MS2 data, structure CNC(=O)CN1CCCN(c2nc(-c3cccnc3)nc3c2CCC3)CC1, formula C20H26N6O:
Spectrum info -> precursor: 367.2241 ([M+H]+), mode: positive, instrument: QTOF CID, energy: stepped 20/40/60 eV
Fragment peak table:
weak, 0-5%: 121.0765, 127.0868, 198.1025, 211.1021, 212.1144, 213.1145, 241.1444, 251.1293, 308.1865. medium, 5-30%: 129.1029, 196.0877, 225.1140, 239.1300, 265.1451. strong, 30-100%: 253.1453, 367.2248.
Collision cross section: 184.3
